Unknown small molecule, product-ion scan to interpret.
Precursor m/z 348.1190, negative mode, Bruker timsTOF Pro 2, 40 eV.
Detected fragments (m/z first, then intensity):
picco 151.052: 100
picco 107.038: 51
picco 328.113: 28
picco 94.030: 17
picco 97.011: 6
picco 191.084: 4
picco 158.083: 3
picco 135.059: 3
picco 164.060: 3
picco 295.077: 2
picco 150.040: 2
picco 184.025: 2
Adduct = [M-H]-
Formula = C17H20FN3O2S
Smiles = CN(CC1CC(F)CN1Cc1cccs1)C(=O)c1ncccc1O
